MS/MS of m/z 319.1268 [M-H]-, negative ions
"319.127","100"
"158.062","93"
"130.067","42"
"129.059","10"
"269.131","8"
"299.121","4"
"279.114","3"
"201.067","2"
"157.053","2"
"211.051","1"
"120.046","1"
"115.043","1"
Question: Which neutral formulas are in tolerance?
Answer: C9H20ClF3N6O (+0.5 ppm), C17H18F2N2O2 (+1.4 ppm), C10H23F2N2O5P (+8.8 ppm); 47 CHNOPSFCl formulas within 10 ppm
Question: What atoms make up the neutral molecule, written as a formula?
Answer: C17H18F2N2O2
Question: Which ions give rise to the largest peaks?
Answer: 269.131 C16H17N2O2-; 130.067 C6H9FNO-; 129.059 C9H7N-
Question: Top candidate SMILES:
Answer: Cc1c(C(=O)NCC2C(C)(C)C2(F)F)c2ccccc2[nH]c1=O
Question: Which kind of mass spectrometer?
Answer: Bruker timsTOF Pro 2
Question: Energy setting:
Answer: stepped 20/40/60 eV
Question: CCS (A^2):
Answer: 176.2
